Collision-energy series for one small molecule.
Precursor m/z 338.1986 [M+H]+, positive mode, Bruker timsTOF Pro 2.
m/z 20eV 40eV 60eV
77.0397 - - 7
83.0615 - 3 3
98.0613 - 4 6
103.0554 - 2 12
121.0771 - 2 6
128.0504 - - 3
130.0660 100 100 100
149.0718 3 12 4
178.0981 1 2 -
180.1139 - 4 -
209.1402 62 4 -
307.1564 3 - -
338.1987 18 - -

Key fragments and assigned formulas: 209.1402 C10H17N4O+; 149.0718 C8H9N2O+; 130.0660 C9H8N+. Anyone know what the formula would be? C19H23N5O. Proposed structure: CN1C(=O)CC(CNCc2cccc3cc[nH]c23)C1c1nccn1C.
